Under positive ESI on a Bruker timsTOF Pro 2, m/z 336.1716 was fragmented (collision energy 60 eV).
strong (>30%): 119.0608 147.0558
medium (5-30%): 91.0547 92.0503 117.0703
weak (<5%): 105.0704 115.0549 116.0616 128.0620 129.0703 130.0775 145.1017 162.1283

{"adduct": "[M+H]+", "neutral_mass": "335.1634", "diagnostic_ions": "91.0547 = benzyl/tropylium", "formula": "C20H21N3O2", "smiles": "CCC1Cc2ccccc2CN1C(=O)Cn1c(=O)[nH]c2ccccc21"}
